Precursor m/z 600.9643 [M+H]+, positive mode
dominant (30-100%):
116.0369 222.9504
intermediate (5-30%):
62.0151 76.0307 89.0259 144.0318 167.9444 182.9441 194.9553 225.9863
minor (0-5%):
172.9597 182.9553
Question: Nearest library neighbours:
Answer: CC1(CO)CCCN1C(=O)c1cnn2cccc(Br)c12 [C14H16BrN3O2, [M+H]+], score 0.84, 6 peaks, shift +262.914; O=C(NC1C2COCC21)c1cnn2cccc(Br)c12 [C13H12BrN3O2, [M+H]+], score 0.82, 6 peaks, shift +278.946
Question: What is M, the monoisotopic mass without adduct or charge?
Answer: 599.9563
Question: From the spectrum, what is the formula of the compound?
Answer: C25H19Br2ClN4O2
Question: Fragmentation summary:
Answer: 222.9504 C8H4BrN2O+, 194.9553 C7H4BrN2+, 116.0369 C7H4N2+
Question: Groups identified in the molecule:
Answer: amide; benzene ring; pyridine; piperazine; pyrazole; aryl chloride; aryl bromide
Question: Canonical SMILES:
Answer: O=C(c1cnn2cc(Br)ccc12)N1CCN(C(=O)c2ccc(Br)cc2)C(c2ccc(Cl)cc2)C1
Question: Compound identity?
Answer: eIF4A3-IN-2
Question: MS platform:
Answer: Orbitrap ID-X, MSn scans merged into one pseudo-MS2
Question: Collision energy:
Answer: stepped or merged NCE 20/30/40/60
